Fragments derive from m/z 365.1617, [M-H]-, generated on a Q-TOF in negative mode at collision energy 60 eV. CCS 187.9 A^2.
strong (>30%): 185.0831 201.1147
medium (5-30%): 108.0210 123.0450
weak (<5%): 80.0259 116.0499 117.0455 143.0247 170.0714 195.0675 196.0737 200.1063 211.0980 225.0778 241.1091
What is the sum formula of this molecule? C20H22N4O3. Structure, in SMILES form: C(=O)(COc1cccc(OC)c1)Nc1ccccc1-c1nc(C(C)C)n[nH]1.
